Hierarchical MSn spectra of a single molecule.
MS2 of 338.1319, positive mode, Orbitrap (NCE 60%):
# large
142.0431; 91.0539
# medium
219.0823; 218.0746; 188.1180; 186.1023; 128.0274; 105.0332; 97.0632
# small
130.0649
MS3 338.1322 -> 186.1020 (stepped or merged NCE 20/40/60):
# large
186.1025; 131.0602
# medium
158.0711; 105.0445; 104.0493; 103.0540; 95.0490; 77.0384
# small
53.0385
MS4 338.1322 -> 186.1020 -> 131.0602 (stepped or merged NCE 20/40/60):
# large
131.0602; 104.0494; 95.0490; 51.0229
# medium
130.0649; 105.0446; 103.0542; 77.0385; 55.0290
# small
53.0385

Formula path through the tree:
C19H20N3OS+ -(C8H8OS)-> C11H12N3+ -(C3H5N)-> C8H7N2+
1. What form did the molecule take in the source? [M+H]+
2. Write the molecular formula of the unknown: C19H19N3OS
3. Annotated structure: Cn1c(CCc2ccccc2)nnc1SCC(=O)c1ccccc1
4. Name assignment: 2-{[4-methyl-5-(2-phenylethyl)-4H-1,2,4-triazol-3-yl]sulfanyl}-1-phenylethanone
